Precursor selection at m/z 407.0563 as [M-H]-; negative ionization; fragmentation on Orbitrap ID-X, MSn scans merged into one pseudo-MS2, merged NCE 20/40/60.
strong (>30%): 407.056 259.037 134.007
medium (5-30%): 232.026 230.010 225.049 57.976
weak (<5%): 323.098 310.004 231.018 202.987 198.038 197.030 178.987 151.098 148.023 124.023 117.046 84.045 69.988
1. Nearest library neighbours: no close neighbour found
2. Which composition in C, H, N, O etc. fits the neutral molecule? C18H20N2O3S3
3. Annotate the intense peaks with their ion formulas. 232.026 C12H10NS2-; 230.010 C12H8NS2-; 134.007 C7H4NS-
4. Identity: 5-CYCLOPROPANECARBONYL-N-[2-(METHYLSULFANYL)PHENYL]-4H,5H,6H,7H-THIENO[3,2-C]PYRIDINE-2-SULFONAMIDE
5. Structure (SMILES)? CSc1ccccc1NS(=O)(=O)c1cc2c(s1)CCN(C(=O)C1CC1)C2
